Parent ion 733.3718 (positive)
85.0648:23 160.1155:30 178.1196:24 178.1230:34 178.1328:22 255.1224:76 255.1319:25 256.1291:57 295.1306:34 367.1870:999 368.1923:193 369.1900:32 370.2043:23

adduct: [2M+H]+
formula: C19H22N6O2
fragments: 367.1870 C19H23N6O2+, 295.1306 C15H15N6O+
groups: pyridine
smiles: Cc1ccnc(-c2noc(C3CCc4nnn(C5CCOCC5)c4C3)n2)c1
instrument: Bruker timsTOF Pro 2
collision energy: 40 eV
ccs: 269.6
